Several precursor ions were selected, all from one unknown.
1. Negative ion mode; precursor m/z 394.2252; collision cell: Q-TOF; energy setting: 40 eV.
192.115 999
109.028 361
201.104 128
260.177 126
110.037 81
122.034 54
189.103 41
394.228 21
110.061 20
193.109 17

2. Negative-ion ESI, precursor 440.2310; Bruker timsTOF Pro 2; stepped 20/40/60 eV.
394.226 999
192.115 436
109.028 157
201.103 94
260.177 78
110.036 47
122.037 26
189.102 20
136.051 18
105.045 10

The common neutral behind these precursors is 395.2325 from 394.2252 as [M-H]-; 395.2328 from 440.2310 as [M+HCOO]-.
Q: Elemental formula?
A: C22H29N5O2
Q: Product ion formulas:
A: from the [M-H]- precursor, 260.177 C15H22N3O-, 201.104 C12H13N2O-, 192.115 C10H14N3O-, 122.034 C5H4N3O-, 110.037 C4H4N3O-
Q: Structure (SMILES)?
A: c1ccncc1CNC(=O)C1CCN(c2cncc(OCC3CCCC3)n2)CC1
